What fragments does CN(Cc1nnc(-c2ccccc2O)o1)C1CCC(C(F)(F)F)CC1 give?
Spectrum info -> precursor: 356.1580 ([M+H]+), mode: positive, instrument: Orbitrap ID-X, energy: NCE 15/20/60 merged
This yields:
44.0493: 30 C2H6N+; 111.0602: 8 C7H8F+; 131.0665: 12 C7H9F2+; 194.1152: 100 C9H15F3N+; 356.1578: 8 C17H21F3N3O2+
